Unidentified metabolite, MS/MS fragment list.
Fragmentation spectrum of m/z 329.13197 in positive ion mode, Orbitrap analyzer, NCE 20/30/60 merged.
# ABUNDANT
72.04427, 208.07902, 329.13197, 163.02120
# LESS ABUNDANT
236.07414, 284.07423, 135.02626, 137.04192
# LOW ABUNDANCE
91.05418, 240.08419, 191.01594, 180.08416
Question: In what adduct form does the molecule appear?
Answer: [M+H]+
Question: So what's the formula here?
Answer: C18H20N2O2S
Question: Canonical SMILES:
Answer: CN(C)C(=O)c1cc2c(s1)CCC(C(=O)Nc1ccccc1)C2
Question: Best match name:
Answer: N2,N2-DIMETHYL-N5-PHENYL-4,5,6,7-TETRAHYDRO-1-BENZOTHIOPHENE-2,5-DICARBOXAMIDE
